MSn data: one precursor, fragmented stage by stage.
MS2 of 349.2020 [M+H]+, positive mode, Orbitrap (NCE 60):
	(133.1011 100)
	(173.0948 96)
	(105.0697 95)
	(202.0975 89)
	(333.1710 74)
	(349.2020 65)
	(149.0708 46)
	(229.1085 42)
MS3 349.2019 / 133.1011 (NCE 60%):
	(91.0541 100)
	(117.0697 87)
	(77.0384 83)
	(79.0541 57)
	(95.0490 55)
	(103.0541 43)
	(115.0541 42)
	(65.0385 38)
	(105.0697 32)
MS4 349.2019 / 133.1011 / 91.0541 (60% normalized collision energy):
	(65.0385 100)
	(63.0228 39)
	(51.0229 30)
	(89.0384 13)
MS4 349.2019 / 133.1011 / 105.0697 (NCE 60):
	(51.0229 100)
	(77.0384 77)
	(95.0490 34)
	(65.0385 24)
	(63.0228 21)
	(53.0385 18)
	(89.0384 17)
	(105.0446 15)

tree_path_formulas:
C21H25N4O+, minus C11H12N4O gives C10H13+, minus C3H6 gives C7H7+
C21H25N4O+, minus C11H12N4O gives C10H13+, minus C2H4 gives C8H9+
1. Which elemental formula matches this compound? C21H24N4O
2. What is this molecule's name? 6-(3,5-DIMETHYL-1H-PYRAZOL-1-YL)-N-{[4-(PROPAN-2-YL)PHENYL]METHYL}PYRIDINE-3-CARBOXAMIDE
3. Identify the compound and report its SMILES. c1cc(C(C)C)ccc1CNC(=O)c1ccc(-n2nc(C)cc2C)nc1
